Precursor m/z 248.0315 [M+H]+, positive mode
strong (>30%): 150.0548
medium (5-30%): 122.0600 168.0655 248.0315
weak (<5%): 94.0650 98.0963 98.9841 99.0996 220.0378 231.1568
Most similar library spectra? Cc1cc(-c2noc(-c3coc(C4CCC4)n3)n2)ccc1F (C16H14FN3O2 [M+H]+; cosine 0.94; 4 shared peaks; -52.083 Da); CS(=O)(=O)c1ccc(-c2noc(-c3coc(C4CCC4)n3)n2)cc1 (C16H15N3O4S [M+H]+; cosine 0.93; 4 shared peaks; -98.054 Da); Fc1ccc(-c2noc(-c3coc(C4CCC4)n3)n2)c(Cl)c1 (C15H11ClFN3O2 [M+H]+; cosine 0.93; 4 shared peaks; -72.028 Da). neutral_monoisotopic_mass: 247.0246. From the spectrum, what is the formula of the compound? C8H10NO6P. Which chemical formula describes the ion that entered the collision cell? C8H11NO6P+. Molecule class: Pyridine carboxaldehydes. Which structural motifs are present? aldehyde, phosphate, pyridine. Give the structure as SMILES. Cc1ncc(COP(=O)(O)O)c(C=O)c1O. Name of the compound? pyridoxal phosphate. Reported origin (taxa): Homo sapiens, Escherichia coli. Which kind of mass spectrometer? Orbitrap ID-X. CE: NCE 20%.
